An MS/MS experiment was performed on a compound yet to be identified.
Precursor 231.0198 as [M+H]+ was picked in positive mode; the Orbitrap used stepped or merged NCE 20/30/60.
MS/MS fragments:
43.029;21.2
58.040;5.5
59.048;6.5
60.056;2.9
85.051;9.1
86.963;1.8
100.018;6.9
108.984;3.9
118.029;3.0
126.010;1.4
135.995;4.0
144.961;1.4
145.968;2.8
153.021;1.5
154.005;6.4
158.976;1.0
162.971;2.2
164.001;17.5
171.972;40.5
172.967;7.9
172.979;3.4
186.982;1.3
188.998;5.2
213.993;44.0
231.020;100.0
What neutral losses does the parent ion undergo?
H3N (ammonia) to 213.993
Molecular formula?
C8H8Cl2N4
Compound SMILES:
C(=NN=C(N)N)c1c(Cl)cccc1Cl
Substance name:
guanabenz
